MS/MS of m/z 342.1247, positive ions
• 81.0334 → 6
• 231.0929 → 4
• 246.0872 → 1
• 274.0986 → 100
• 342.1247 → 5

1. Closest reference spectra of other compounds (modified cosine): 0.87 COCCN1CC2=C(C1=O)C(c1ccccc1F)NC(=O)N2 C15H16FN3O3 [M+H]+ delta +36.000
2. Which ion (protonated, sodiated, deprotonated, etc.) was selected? [M+H]+
3. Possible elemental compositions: C18H16FN3O3 (-0.4 ppm), C13H19F4N3OS (-3.1 ppm), C15H17F2N3O4 (-3.8 ppm); 33 CHNOPSFCl formulas within 5 ppm
4. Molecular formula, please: C18H16FN3O3
5. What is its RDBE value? 12
6. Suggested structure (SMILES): CN1C(=O)NC(c2ccc(F)cc2)C2=C1CN(Cc1ccco1)C2=O
7. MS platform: Orbitrap ID-X
8. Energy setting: NCE 20%
